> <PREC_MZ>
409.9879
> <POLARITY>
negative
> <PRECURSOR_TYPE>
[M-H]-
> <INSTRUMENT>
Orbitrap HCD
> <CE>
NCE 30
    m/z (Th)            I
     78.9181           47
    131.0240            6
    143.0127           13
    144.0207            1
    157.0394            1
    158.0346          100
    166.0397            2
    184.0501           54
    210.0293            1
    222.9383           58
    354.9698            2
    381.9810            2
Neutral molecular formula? C17H10BrN5O3
Which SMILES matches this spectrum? O=C(Nc1ccc(-n2cnnn2)cc1)c1cc(=O)c2ccc(Br)cc2o1
Name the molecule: 7-bromo-4-oxo-N-[4-(1H-tetrazol-1-yl)phenyl]-4H-chromene-2-carboxamide
